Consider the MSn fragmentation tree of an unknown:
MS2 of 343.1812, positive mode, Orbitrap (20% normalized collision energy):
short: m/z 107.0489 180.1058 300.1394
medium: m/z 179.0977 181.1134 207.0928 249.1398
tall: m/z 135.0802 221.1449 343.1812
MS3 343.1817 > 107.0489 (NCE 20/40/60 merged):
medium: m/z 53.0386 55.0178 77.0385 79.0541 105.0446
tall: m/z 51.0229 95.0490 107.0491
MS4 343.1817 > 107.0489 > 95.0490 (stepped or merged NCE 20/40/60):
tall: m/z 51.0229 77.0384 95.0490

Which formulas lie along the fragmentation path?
C20H24FN2O2+ -(C13H17FN2O)-> C7H7O+ -(C)-> C6H7O+
ADDUCT: [M+H]+
FORMULA: C20H23FN2O2
SMILES: CCC(Oc1ccccc1)C(=O)N1CCN(c2ccc(F)cc2)CC1
